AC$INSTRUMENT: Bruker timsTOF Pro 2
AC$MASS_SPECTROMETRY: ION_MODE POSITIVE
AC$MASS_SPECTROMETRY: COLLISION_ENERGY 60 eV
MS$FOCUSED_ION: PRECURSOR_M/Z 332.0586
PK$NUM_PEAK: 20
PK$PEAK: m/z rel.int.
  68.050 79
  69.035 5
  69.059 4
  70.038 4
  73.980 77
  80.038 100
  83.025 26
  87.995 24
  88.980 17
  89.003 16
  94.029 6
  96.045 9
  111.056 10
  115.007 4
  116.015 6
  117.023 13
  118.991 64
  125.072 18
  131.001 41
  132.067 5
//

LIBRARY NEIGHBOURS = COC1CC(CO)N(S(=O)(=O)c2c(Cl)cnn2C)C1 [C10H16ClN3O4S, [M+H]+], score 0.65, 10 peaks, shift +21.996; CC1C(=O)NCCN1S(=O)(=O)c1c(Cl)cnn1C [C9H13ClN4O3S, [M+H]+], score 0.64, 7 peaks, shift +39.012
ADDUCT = [M+H]+
FORMULA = C11H14ClN5O3S
GROUPS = sulfonamide, pyrrolidine, pyrazole, aryl chloride
SMILES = Cc1noc(C2CCN(S(=O)(=O)c3c(Cl)cnn3C)C2)n1
NAME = 5-{1-[(4-chloro-1-methyl-1H-pyrazol-5-yl)sulfonyl]pyrrolidin-3-yl}-3-methyl-1,2,4-oxadiazole
